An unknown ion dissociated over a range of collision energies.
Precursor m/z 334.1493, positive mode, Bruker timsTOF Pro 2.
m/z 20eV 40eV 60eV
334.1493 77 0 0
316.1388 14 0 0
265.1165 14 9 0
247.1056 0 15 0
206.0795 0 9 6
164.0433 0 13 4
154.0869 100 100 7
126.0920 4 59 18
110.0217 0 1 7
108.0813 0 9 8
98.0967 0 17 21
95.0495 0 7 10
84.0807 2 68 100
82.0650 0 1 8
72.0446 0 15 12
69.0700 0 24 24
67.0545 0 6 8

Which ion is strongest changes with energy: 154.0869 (C8H12NO2+) at the low end, 84.0807 (C5H10N+) at the high end.
Which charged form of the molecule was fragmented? [M+H]+
Assigned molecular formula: C13H18F3N5O2
Putative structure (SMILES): CN1CCCCC(C(=O)NCC(n2cncn2)C(F)(F)F)C1=O
